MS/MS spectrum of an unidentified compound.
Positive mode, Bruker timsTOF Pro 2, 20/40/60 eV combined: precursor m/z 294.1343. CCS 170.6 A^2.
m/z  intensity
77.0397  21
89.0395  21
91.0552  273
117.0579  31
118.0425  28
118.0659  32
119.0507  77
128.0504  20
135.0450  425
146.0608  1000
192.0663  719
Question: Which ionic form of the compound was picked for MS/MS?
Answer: [M+H]+
Question: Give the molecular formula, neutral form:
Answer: C15H19NO5
Question: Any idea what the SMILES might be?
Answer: O=C(O)CNC(=O)c1ccccc1COC1CCOCC1
